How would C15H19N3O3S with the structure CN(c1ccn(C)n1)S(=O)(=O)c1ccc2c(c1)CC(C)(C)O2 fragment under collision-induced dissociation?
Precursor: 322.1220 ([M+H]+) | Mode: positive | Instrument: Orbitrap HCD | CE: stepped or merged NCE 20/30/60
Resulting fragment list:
- Abundant (>30%): 110.0712 111.0790 322.1219
- Less abundant (5-30%): 56.0493 81.0444 82.0522 83.0601 133.0646 148.0883 211.0426
- Low abundance (<5%): 93.0444 105.0696
